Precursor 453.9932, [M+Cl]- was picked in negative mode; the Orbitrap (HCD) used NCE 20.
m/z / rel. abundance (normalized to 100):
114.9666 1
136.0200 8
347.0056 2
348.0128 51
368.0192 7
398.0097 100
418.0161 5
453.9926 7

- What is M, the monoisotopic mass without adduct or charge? 419.0251
- Which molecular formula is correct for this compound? C17H10F5NO4S
- Elemental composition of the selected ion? C17H10ClF5NO4S-
- Mass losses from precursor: ClH (hydrogen chloride) to 418.0161
- Putative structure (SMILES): N#Cc1cc(F)cc(Oc2ccc(S(=O)(=O)C(F)F)c3c2CC(F)(F)C3O)c1
- Identity: (Rac)-PT2399
